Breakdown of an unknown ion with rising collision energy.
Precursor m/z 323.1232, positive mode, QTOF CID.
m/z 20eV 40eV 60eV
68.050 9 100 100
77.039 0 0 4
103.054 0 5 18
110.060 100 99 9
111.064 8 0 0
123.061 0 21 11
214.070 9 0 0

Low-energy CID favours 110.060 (C6H8NO+), whereas high-energy CID favours 68.050 (C4H6N+).
1. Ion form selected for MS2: [M+H]+
2. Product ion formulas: 123.061 C8H8F+; 110.060 C6H8NO+; 103.054 C8H7+; 68.050 C4H6N+
3. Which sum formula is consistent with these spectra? C16H19FN2O2S
4. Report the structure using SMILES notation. O=C(CSCc1c(C)noc1C)NCCc1ccc(F)cc1
5. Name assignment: 2-{[(3,5-dimethyl-1,2-oxazol-4-yl)methyl]sulfanyl}-N-[2-(4-fluorophenyl)ethyl]acetamide
